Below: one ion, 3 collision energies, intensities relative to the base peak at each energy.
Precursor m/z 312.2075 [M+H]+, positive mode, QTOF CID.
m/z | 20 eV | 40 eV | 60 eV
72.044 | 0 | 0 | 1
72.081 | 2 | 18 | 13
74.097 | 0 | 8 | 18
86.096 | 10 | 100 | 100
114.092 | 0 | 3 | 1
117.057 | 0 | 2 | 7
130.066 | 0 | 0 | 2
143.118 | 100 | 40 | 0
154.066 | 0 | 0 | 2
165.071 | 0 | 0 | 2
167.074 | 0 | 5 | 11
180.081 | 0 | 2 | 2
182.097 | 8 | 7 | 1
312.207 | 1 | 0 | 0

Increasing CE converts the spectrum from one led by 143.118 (C7H15N2O+) to one led by 86.096 (C5H12N+).
Empirical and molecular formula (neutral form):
C19H25N3O
Inferred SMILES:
c1ccc2[nH]cc(C3=CCN(CC(=O)N(CC)CC)CC3)c2c1
